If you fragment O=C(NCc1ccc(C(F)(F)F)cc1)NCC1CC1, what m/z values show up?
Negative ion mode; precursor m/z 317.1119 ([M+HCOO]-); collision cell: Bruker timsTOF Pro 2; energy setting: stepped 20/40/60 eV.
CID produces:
peak_list = [(145.0270, 100, "C7H4F3-"), (154.0463, 5, "C8H6F2N-"), (271.1057, 95, "C13H14F3N2O-")]
